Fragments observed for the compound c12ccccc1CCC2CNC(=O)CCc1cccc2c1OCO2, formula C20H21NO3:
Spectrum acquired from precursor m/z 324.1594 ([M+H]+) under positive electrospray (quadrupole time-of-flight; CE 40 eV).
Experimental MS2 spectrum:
S, over 30%	131.086 [C10H11+] 135.045 [C8H7O2+]
M, 5 to 30%	91.055 [C7H7+] 129.071 [C10H9+] 149.060 [C9H9O2+] 116.063 [C9H8+]
W, up to 5%	115.055 [C9H7+] 119.050 [C8H7O+]
CCS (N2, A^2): 175.9
